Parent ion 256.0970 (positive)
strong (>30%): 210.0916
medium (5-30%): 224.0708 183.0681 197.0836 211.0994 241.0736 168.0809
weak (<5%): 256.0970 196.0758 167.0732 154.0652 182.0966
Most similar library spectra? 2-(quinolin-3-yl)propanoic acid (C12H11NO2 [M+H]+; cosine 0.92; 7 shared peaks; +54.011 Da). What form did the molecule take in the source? [M+H]+. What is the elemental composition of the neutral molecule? C15H13NO3. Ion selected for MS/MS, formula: C15H14NO3+. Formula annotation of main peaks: 224.0708 C14H10NO2+; 210.0916 C14H12NO+; 183.0681 C12H9NO+. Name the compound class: 1-benzopyrans. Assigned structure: CC(C(=O)O)c1ccc2c(c1)Cc1cccnc1O2. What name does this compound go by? pranoprofen. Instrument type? Orbitrap ID-X. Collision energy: NCE 60%.
